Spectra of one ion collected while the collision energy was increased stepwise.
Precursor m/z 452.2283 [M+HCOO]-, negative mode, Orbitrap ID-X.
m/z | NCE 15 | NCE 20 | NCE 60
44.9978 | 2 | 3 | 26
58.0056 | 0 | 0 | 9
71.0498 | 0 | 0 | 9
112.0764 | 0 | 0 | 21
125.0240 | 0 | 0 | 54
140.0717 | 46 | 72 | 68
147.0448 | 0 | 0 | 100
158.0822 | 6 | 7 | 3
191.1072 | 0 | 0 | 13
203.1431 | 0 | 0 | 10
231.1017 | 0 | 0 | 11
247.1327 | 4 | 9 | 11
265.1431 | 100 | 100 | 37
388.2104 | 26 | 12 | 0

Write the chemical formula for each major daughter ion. 247.1327 C15H19O3-; 231.1017 C14H15O3-; 191.1072 C12H15O2-; 147.0448 C9H7O2-; 140.0717 C7H10NO2-; 125.0240 C6H5O3-; 112.0764 C6H10NO-; 44.9978 CHO2-. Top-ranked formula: C22H33NO6. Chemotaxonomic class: Naphthofurans. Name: Berkedrimane B. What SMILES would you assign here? CC(=O)NC(C(=O)OC1CCC(C)(C)C2CC=C3C(=O)OCC3(O)C12C)C(C)C. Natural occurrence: Penicillium solitum.
